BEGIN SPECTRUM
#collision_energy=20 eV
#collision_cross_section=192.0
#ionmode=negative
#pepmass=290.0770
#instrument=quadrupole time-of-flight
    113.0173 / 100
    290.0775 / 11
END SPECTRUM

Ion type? [M-H]-. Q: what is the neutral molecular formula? C14H14FN3OS. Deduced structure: Cc1cnc(NC(=O)NC2CCc3cc(F)ccc32)s1.
